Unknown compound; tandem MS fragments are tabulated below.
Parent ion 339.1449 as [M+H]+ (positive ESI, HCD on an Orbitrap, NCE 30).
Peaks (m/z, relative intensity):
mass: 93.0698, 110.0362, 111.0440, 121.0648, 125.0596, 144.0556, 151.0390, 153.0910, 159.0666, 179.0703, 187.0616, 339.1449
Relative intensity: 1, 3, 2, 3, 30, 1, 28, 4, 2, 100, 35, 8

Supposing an [M+H]+ ion, M works out to 339.1449 - 1.0073 = 338.1376 Da.
Searched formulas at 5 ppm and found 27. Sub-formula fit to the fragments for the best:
C18H18N4O3 -0.8 ppm, 100%
C9H20FN8O3P -1.1 ppm, 99%
C11H18N10OS -2.8 ppm, 83%
C15H19FN4O4 -4.2 ppm, 100%
Candidate C18H18N4O3 preferred (-0.8 ppm, RDBE 12); candidates such as C15H19FN4O4 achieve the same coverage only with more heteroatom kinds.
Which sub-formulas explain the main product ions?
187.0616 C9H7N4O+, loss of C9H12O2
179.0703 C10H11O3+, loss of C8H8N4
153.0910 C9H13O2+, loss of C9H6N4O
151.0390 C8H7O3+, loss of C10H12N4
125.0596 C7H9O2+, loss of C11H10N4O
Fragmentation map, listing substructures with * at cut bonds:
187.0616 *C(=O)Nc1cccc(-c2ncn[nH]2)c1
179.0703 *C(=O)c1ccc(OCC)c(OC)c1
153.0910 *c1ccc(OCC)c(OC)c1
151.0390 *Oc1ccc(C(*)=O)cc1OC
Correct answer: CCOc1ccc(C(=O)Nc2cccc(-c3ncn[nH]3)c2)cc1OC with formula C18H18N4O3
